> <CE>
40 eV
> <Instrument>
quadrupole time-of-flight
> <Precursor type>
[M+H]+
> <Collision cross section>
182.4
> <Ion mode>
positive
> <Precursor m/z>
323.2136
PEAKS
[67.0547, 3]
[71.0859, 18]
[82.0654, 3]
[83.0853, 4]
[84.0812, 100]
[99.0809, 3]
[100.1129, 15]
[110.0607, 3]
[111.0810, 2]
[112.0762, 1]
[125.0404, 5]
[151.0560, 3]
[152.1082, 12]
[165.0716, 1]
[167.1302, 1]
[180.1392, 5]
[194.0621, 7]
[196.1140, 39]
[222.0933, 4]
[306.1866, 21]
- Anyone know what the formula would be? C18H27FN2O2
- Annotate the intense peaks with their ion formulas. 306.1866 C18H25FNO2+; 222.0933 C12H13FNO2+; 196.1140 C11H15FNO+; 194.0621 C10H9FNO2+; 125.0404 C7H6FO+; 100.1129 C6H14N+; 84.0812 C5H10N+; 71.0859 C5H11+
- Parent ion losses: H3N (ammonia) to 306.1866
- What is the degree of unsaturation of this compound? 6
- Structure, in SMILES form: CCC(CC)(CN)C(=O)N1CCC(Oc2ccc(F)cc2)CC1
